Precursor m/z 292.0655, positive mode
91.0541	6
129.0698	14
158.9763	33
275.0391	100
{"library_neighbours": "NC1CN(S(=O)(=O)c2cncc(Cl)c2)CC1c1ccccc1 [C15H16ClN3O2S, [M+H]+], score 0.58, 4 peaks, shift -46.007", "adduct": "[M+H]+", "candidate_formulas": "C16H15Cl2N (+0.2 ppm), C10H12F2N3O3P (-0.7 ppm), C12H10FN5OS (-2.7 ppm), C12H16ClFNO2P (-3.1 ppm); 23 CHNOPSFCl formulas within 5 ppm", "formula": "C16H15Cl2N", "precursor_ion": "C16H16Cl2N+", "neutral_losses": "H3N (ammonia) to 275.0391", "diagnostic_ions": "91.0541 = benzyl/tropylium", "class": "Benzenoids / Tetralins", "smiles": "NC1CCC(c2ccc(Cl)c(Cl)c2)c2ccccc21", "name": "Dasotraline", "instrument": "Orbitrap ID-X", "collision_energy": "NCE 15%"}
